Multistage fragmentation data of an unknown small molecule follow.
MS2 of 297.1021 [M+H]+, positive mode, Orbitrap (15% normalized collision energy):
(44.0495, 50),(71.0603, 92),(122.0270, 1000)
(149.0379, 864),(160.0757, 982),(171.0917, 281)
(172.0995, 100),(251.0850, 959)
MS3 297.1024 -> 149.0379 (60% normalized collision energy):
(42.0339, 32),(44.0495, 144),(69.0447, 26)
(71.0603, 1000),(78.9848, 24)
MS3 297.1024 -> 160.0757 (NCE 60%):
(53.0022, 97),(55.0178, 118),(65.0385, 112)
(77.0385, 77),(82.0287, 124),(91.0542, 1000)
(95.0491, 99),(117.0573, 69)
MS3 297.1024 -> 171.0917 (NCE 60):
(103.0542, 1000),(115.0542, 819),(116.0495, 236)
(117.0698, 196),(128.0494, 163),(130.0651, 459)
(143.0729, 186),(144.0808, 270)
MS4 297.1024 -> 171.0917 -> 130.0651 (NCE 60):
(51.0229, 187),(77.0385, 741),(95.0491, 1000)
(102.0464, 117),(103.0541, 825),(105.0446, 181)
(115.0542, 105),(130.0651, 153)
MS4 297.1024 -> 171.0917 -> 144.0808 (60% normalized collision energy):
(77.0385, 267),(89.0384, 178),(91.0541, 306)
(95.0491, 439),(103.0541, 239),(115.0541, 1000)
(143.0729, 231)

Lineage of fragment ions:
C12H17N4O3S+ -(CH6N2O3S)-> C11H11N2+ -(C2H3N)-> C9H8N+
C12H17N4O3S+ -(CH6N2O3S)-> C11H11N2+ -(CHN)-> C10H10N+
Question: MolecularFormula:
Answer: C12H16N4O3S
Question: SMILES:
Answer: c1(C(O)c2ccccc2)cn(CCNS(C)(=O)=O)nn1
